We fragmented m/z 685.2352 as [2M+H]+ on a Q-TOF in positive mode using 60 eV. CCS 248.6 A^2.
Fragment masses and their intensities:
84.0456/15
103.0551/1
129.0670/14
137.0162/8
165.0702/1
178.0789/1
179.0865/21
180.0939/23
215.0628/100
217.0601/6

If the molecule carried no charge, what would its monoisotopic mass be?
342.1135
Proposed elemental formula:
C19H19ClN2O2
Candidate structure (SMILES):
O=C1CCC(C(=O)NC(Cc2ccccc2Cl)c2ccccc2)N1
